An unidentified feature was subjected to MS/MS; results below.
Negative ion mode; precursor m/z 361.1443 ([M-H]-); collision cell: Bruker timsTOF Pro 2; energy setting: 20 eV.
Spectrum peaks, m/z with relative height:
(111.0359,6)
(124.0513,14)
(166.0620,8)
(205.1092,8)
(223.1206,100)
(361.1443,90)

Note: [M-H]- assumed; M = 361.1443 + 1.0073 = 362.1516 Da.
Elemental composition C16H19FN6O3 (+3.6 ppm, RDBE 10), picked from 87 formulas within 10 ppm.
Breaking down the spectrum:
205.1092 C10H13N4O-, loss of C6H5FN2O2
166.0620 C7H8N3O2-, loss of C9H10FN3O
124.0513 C5H6N3O-, loss of C11H12FN3O2
111.0359 C5H4FN2-, loss of C11H14N4O3
Here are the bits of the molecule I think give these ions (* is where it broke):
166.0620 *OC(*)CNc1nccn(C)c1=O
124.0513 *Nc1nccn(C)c1=O
111.0359 *Nc1ccncc1F
Hence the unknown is Cn1ccnc(NCC2CN(C(=O)Nc3ccncc3F)CCO2)c1=O, corresponding to C16H19FN6O3.
